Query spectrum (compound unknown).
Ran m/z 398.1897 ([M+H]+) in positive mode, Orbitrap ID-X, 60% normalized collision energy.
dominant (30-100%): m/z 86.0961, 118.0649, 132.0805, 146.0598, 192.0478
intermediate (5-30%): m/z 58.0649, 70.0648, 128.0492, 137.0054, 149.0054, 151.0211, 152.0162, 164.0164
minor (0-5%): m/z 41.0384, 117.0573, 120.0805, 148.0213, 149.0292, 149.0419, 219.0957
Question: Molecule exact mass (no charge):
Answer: 397.1824
Question: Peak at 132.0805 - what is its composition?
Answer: C9H10N+
Question: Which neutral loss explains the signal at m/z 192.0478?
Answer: C12H18N2O
Question: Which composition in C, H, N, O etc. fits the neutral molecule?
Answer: C22H27N3O2S
Question: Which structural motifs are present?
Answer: amide; secondary amine; thioether; benzene ring
Question: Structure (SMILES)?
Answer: CCNC(C)CNC(=O)c1ccccc1SCC(=O)N1CCc2ccccc21
